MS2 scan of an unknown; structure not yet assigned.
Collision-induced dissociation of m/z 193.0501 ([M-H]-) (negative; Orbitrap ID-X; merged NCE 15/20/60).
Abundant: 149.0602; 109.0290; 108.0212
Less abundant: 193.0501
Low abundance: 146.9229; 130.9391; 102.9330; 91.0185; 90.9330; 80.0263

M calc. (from [M-H]-): 193.0501 + 1.0073 = 194.0574 Da
4 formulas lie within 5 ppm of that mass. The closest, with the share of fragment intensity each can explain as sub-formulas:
C8H12F2OS -1.6 ppm, 1%
C5H11ClN4O2 +1.7 ppm, 1%
C10H10O4 -2.7 ppm, 96%
C11H11FS +4.3 ppm, 0%
m/z 149.0602 fits C9H9O2- from C10H10O4 but has no sub-formula in C8H12F2OS.
Highest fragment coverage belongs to C10H10O4, which deviates by -2.7 ppm and has RDBE 6.
Peak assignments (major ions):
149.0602 C9H9O2-, loss of carbon dioxide (CO2)
109.0290 C6H5O2-, loss of C4H4O2
108.0212 C6H4O2-, loss of C4H5O2
Matched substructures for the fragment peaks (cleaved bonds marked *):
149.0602 *C1Oc2ccccc2OC1C
109.0290 *Oc1ccccc1O*
108.0212 *Oc1ccccc1O*
Confirmed: CC1Oc2ccccc2OC1C(=O)O (C10H10O4).
